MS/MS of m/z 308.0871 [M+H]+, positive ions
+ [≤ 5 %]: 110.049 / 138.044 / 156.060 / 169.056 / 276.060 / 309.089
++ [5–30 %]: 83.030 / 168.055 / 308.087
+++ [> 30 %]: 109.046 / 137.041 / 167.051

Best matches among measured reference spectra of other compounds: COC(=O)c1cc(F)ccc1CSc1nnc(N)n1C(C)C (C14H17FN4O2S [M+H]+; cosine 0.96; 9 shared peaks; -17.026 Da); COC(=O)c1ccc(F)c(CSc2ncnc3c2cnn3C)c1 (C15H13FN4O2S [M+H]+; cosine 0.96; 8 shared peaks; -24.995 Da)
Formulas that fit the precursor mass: C12H8F3N7 (+1.6 ppm), C14H14FN3O2S (+2.4 ppm), C11H13ClF3N5 (-4.3 ppm); 51 CHNOPSFCl formulas within 10 ppm
Elemental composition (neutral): C14H14FN3O2S
Name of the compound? methyl 2-{[(4-cyclopropyl-4H-1,2,4-triazol-3-yl)sulfanyl]methyl}-5-fluorobenzoate
Elucidated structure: COC(=O)c1cc(F)ccc1CSc1nncn1C1CC1
Which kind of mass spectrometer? Bruker timsTOF Pro 2
Energy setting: 20/40/60 eV combined
Collision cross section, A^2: 164.8
